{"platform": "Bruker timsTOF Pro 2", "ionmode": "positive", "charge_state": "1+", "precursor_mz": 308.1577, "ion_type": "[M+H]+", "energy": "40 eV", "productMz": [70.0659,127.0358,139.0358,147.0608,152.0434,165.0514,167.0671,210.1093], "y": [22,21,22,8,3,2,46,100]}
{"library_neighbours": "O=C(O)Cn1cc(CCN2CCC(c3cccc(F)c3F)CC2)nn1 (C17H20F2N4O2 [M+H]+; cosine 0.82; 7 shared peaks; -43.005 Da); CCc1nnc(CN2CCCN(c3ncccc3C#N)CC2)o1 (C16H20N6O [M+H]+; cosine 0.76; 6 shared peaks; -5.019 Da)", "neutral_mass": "307.1496", "formula": "C16H19F2N3O", "smiles": "CCc1noc(CN2CCC(c3ccc(F)c(F)c3)CC2)n1"}
